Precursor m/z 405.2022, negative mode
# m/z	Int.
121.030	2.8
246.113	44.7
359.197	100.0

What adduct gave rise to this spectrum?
[M+HCOO]-
Possible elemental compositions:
C14H29N6O3P (+0.3 ppm), C18H30F2N2OS (-1.9 ppm), C11H27F3N8S (+2.4 ppm), C20H28N2O4 (-2.5 ppm), C18H33FN2S2 (-8.1 ppm); 39 CHNOPSFCl formulas within 10 ppm
Best-fit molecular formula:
C20H28N2O4
State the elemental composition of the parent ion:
C21H29N2O6-
NEUTRAL_LOSSES:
CH2O2 (formic acid from the adduct) to 359.197
Any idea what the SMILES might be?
CC(C)(C)CNC(=O)c1ccc(C(=O)N2CCOCC23CCOC3)cc1
MS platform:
Bruker timsTOF Pro 2
CE:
20/40/60 eV combined
CCS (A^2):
203.3
